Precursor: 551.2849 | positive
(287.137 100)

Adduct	[2M+Na]+
Formula	C14H20N2O3
Instrument	Bruker timsTOF Pro 2
Collision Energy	40 eV
Ccs	231.0
